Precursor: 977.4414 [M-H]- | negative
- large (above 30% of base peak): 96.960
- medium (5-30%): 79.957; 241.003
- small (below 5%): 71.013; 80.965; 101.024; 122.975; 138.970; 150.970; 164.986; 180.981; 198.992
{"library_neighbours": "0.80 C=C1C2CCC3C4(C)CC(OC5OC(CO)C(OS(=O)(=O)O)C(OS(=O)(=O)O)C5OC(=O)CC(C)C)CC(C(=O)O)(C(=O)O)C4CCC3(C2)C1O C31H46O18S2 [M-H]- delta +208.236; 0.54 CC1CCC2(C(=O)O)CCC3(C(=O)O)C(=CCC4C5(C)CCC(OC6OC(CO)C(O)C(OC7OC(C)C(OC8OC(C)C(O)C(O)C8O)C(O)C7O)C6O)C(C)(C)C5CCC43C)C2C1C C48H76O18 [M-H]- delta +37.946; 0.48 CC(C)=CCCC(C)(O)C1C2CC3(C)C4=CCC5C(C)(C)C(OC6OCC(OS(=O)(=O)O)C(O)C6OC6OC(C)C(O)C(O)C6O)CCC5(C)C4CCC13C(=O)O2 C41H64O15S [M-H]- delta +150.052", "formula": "C46H74O20S", "fragments": "241.003 C6H9O8S-, 150.970 C3H3O5S-, 96.960 HO4S-, 79.957 O3S-", "np_class": "Terpenoids > Triterpenoids", "name": "Bacopaside I", "smiles": "CC(C)=CC1COC23CC4(CO2)C(CCC2C5(C)CCC(OC6OCC(O)C(OC7OC(COS(=O)(=O)O)C(O)C(O)C7O)C6OC6OC(CO)C(O)C6O)C(C)(C)C5CCC24C)C3C1(C)O", "instrument": "Orbitrap ID-X", "collision_energy": "NCE 60%"}
